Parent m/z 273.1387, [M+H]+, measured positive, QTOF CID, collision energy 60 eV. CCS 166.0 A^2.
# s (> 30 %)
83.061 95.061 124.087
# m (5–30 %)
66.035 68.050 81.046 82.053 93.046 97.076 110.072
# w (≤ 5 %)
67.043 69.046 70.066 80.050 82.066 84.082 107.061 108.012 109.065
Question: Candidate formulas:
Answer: C11H17F5N2 (+0.9 ppm), C11H20N4O2S (+2.7 ppm), C16H17FN2O (-3.9 ppm), C12H21N2O3P (+9.0 ppm), C14H22FO2P (-10.0 ppm); 17 CHNOPSFCl formulas within 10 ppm
Question: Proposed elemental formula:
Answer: C11H20N4O2S
Question: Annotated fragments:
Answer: 124.087 C6H10N3+; 97.076 C5H9N2+; 95.061 C5H7N2+; 83.061 C4H7N2+; 68.050 C4H6N+
Question: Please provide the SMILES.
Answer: CC1CCN(S(=O)(=O)N(C)Cc2cnn(C)c2)C1
